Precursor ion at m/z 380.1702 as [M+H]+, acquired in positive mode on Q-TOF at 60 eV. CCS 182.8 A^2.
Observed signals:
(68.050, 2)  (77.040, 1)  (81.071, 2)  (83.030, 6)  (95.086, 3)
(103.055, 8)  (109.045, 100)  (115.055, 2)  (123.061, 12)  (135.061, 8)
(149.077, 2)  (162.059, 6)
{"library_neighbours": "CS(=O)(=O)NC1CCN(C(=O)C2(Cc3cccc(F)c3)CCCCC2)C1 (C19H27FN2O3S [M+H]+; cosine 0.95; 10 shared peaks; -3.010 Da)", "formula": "C20H26FNO3S", "smiles": "O=C(N1CC2CCS(=O)(=O)C2C1)C1(Cc2cccc(F)c2)CCCCC1"}
